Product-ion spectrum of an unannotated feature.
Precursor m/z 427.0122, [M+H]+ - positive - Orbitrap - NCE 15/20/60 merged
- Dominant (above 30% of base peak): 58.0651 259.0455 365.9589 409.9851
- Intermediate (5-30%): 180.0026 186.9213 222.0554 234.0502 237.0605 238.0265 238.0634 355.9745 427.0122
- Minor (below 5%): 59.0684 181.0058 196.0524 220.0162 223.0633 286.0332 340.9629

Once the [M+H]+ adduct is accounted for, M = 427.0122 - 1.0073 = 426.0049 Da.
The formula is C20H15BrN2O2S (+2.7 ppm, RDBE 14).
Main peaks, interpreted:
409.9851 C20H13BrNO2S+, loss of ammonia (H3N)
365.9589 C18H9BrNOS+, loss of C2H7NO
355.9745 C17H11BrNOS+, loss of C3H5NO
340.9629 C17H10BrOS+, loss of C3H6N2O
234.0502 C16H10S+, loss of C4H6BrN2O2
223.0633 C14H9NO2+, loss of C6H7BrNS
222.0554 C14H8NO2+, loss of C6H8BrNS
186.9213 C6H4BrS+, loss of C14H12N2O2
Substructures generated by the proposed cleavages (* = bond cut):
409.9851 *CCN1C(=O)c2cccc3c(Sc4ccc(Br)cc4)ccc(c23)C1=O
223.0633 *CCN1C(=O)c2cccc3c(*)ccc(c23)C1=O
222.0554 *CCN1C(=O)c2cccc3c(*)ccc(c23)C1=O
186.9213 *Sc1ccc(Br)cc1
Compound: MCL-1/BCL-2-IN-2. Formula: C20H15BrN2O2S. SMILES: c1cc2c3c(ccc(Sc4ccc(Br)cc4)c3c1)C(=O)N(CCN)C2=O.
